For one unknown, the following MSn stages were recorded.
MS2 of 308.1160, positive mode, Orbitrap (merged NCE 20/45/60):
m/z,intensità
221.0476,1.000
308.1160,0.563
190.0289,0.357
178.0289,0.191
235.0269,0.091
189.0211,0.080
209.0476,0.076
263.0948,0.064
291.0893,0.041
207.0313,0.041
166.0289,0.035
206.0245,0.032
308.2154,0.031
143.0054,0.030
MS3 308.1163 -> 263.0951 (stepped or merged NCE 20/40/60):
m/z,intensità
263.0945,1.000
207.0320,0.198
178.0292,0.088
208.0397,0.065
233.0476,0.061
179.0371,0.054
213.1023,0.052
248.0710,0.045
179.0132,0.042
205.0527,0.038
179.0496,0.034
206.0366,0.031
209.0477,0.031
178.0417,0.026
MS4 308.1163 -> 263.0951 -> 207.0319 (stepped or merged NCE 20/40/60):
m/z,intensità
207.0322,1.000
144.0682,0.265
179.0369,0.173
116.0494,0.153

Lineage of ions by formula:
C15H19ClN3O2+ -(CH3NO)-> C14H16ClN2O+ -(C4H8)-> C10H8ClN2O+
{"adduct": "[M+H]+", "formula": "C15H18ClN3O2", "smiles": "COc1ccc2ncc(Cl)c(NCC(C)(C)C(N)=O)c2c1"}
